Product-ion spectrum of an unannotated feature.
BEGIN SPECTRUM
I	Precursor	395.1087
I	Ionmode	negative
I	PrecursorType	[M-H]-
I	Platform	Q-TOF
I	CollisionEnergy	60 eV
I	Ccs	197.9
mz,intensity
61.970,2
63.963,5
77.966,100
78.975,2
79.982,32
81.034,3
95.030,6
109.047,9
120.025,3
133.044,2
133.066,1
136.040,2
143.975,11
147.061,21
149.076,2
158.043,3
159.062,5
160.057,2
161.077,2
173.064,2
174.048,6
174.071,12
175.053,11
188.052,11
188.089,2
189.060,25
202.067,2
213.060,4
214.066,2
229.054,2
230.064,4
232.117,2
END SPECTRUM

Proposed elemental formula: C18H21FN2O5S. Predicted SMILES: Cc1oc(S(N)(=O)=O)cc1C(=O)N(Cc1cccc(F)c1)CC1CCCO1.
